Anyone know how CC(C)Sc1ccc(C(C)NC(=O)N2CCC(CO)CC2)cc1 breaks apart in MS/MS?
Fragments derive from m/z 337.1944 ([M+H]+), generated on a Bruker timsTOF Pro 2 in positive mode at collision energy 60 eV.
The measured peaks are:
**LARGE [> 30 %]** 103.055 [C8H7+]	104.063 [C8H8+]	109.011 [C6H5S+]	135.027 [C8H7S+]	137.043 [C8H9S+]
**MEDIUM [5–30 %]** 77.040 [C6H5+]	78.047 [C6H6+]	91.055 [C7H7+]
Ion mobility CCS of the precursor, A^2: 191.5
